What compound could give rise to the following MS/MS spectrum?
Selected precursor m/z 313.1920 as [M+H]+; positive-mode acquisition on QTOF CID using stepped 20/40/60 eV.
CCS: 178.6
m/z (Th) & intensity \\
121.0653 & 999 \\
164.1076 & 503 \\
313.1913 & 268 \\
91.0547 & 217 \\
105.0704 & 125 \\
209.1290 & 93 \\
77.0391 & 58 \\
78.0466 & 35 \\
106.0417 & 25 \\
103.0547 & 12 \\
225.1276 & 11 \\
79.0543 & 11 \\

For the [M+H]+ case the neutral comes to 313.1920 - 1.0073 = 312.1847 Da.
Formula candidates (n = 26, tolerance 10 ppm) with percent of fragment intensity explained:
C16H25FN2O3 -0.6 ppm, 99%
C17H29O3P -2.3 ppm, 71%
C19H24N2O2 +3.0 ppm, 99%
C16H28N2O2S -7.8 ppm, 99%
C12H21FN8O +8.0 ppm, 96%
Tied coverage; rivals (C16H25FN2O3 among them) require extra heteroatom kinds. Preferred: C19H24N2O2, +3.0 ppm, RDBE 9.
Product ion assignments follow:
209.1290 C11H17N2O2+, loss of C8H8
164.1076 C10H14NO+, loss of C9H11NO
121.0653 C8H9O+, loss of C11H16N2O
105.0704 C8H9+, loss of C11H16N2O2
91.0547 C7H7+, loss of C12H18N2O2; benzyl/tropylium
78.0466 C6H6+, loss of C13H19N2O2
77.0391 C6H5+, loss of C13H20N2O2; phenyl
Taken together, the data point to COc1cccc(CN(C)CC(=O)NC(C)c2ccccc2)c1 (C19H24N2O2).
